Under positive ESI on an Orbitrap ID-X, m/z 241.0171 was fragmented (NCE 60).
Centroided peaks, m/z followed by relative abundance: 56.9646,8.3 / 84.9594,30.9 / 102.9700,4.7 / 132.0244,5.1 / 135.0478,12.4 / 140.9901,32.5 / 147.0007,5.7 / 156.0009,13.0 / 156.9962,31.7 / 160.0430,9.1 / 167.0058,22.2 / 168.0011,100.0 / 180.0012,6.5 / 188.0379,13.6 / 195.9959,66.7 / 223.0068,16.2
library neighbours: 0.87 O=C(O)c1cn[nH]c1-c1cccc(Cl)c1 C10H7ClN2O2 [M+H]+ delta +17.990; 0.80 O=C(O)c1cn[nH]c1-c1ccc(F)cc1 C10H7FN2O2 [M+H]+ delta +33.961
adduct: [M+H]+
formula: C10H6ClFN2O2
smiles: O=C(O)c1cn[nH]c1-c1ccc(F)c(Cl)c1
name: 3-(3-chloro-4-fluorophenyl)-1H-pyrazole-4-carboxylic acid
